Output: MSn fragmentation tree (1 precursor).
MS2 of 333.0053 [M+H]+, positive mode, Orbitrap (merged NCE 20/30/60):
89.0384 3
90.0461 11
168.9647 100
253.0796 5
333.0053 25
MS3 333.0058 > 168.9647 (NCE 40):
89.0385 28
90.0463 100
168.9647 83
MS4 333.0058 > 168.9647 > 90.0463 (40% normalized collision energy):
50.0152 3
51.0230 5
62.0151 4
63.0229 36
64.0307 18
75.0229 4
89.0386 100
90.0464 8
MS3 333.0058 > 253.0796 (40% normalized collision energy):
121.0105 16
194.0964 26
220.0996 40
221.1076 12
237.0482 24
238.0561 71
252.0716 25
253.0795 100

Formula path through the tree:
C15H14BrN2S+ -(C8H8N2S)-> C7H6Br+ -(Br)-> C7H6+
C15H14BrN2S+ -(BrH)-> C15H13N2S+
FORMULA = C15H13BrN2S
SMILES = Cc1ccc2nc(SCc3ccc(Br)cc3)[nH]c2c1
NAME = 2-[(4-bromobenzyl)sulfanyl]-5-methyl-1H-benzimidazole
